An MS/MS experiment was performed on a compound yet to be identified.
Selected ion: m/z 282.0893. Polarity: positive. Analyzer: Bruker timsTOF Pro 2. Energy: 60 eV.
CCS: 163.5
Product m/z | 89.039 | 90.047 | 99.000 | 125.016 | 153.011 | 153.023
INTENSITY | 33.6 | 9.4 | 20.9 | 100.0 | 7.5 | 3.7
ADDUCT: [M+H]+
NEUTRAL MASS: 281.0819
PRECURSOR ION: C14H17ClNO3+
FRAGMENTS: 153.011 C8H6ClO+; 125.016 C7H6Cl+; 90.047 C7H6+; 89.039 C7H5+
DIAGNOSTIC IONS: 125.016 = chlorobenzyl
FORMULA: C14H16ClNO3
RDBE: 7
GROUPS: carboxylic acid; amide; benzene ring; pyrrolidine; aryl chloride
SMILES: Cc1ccc(C(=O)N2CCC(C)(C(=O)O)C2)cc1Cl
